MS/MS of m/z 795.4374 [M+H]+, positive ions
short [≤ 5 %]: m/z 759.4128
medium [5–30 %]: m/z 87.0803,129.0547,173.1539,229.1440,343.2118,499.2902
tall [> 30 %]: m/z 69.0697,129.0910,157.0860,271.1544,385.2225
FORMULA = C38H66O17
FRAGMENTS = 499.2902 C26H43O9+; 385.2225 C20H33O7+; 343.2118 C18H31O6+; 271.1544 C14H23O5+; 229.1440 C12H21O4+; 157.0860 C8H13O3+; 129.0910 C7H13O2+; 69.0697 C5H9+
CLASS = Hexacarboxylic acids and derivatives
SMILES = CCC(C)C(OC(C)=O)C(=O)OC(C(=O)OC(C(=O)OC(C(=O)OC(C(=O)OCC(O)C(O)C(O)C(O)CO)C(C)CC)C(C)CC)C(C)CC)C(C)CC
INSTRUMENT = Orbitrap ID-X
COLLISION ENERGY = NCE 15/20/60 merged
